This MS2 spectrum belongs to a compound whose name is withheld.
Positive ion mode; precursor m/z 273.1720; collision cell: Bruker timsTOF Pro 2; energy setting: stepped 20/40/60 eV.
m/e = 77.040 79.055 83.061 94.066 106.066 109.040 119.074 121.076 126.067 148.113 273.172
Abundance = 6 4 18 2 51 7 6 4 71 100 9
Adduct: [M+H]+
Formula: C15H20N4O
Smiles: CCCNc1ccc(CNC(=O)c2ccnn2C)cc1
Name: 1-methyl-N-{[4-(propylamino)phenyl]methyl}-1H-pyrazole-5-carboxamide
